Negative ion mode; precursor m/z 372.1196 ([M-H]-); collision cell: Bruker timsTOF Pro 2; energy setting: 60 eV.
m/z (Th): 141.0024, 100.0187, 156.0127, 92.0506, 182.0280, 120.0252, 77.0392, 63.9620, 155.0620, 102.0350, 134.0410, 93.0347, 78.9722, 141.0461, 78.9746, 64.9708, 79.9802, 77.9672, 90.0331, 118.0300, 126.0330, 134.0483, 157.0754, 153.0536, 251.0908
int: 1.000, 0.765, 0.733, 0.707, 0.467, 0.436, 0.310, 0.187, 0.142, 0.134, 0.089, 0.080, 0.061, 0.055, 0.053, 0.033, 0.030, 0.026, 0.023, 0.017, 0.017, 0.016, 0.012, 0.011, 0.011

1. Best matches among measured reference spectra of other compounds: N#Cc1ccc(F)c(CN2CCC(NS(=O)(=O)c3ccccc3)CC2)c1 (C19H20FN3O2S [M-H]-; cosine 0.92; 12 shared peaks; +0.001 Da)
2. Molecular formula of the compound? C19H20FN3O2S
3. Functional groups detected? tertiary amine, nitrile, sulfonamide, benzene ring, piperidine, aryl fluoride
4. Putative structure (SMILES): c1(F)cc(C#N)ccc1CN1CCC(NS(=O)(=O)c2ccccc2)CC1
